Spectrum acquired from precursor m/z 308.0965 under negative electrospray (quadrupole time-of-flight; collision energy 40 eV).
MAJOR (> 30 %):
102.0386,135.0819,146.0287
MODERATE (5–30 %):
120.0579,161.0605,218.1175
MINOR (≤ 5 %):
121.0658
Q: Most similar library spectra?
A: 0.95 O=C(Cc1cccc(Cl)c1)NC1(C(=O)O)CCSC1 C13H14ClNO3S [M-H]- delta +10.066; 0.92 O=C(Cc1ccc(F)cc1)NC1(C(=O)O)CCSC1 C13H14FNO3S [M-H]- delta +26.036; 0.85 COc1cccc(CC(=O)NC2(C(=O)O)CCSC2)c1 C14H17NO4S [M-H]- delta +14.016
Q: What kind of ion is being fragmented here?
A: [M-H]-
Q: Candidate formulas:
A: C15H19NO4S (+1.0 ppm), C12H17F2NO6 (+4.5 ppm), C19H11N5 (+7.5 ppm); 43 CHNOPSFCl formulas within 10 ppm
Q: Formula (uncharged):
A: C15H19NO4S
Q: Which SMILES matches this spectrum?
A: COc1cc(CC(=O)NC2(C(=O)O)CCSC2)ccc1C
Q: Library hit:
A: 3-[2-(3-methoxy-4-methylphenyl)acetamido]thiolane-3-carboxylic acid
